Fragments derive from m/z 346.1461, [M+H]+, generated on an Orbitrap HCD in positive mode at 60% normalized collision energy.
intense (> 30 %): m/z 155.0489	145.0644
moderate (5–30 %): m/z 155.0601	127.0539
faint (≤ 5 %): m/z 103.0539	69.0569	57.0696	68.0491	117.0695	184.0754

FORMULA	C19H23NO3S
SMILES	c1ccc2cc(C(=O)N3CCC(S(=O)(=O)C(C)(C)C)C3)ccc2c1
